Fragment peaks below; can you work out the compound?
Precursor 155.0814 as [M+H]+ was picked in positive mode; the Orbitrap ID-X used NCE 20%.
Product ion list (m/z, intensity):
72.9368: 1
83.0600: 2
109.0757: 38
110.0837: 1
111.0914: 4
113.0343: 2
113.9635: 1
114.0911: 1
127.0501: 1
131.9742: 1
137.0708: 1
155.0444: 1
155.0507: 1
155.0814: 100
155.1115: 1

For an [M+H]+ ion, the uncharged species has mass 155.0814 - 1.0073 = 154.0741 Da.
Nothing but C7H10N2O2 fits inside 5 ppm (-0.7 ppm off, RDBE 4).
Identify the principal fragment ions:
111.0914 C6H11N2+, loss of carbon dioxide (CO2)
109.0757 C6H9N2+, loss of formic acid (or H2O + CO) (CH2O2)
Observed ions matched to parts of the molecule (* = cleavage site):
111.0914 *Cc1cc(C)nn1C
109.0757 *Cc1cc(C)nn1C
Final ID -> Cc1cc(CC(=O)O)n(C)n1 | C7H10N2O2
